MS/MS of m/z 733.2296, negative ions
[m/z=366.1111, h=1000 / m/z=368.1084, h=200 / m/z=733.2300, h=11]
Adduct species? [2M-H]-
If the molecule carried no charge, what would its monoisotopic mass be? 367.1187
Elemental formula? C18H22ClNO5
Write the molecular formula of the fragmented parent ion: C36H43Cl2N2O10-
Instrument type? Bruker timsTOF Pro 2
CE: 20 eV
Collision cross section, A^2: 260.4
